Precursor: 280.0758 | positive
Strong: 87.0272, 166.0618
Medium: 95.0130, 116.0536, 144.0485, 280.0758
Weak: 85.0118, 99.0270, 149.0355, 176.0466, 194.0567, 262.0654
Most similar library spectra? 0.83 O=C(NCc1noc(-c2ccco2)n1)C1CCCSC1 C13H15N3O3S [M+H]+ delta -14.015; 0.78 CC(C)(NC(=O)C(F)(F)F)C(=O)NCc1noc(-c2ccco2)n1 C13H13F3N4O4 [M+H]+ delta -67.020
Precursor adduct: [M+H]+
Give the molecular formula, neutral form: C12H13N3O3S
Identify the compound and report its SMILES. c1coc(-c2nc(CNC(=O)C3CCCS3)no2)c1
MS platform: Bruker timsTOF Pro 2
Collision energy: 20 eV
CCS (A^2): 161.5
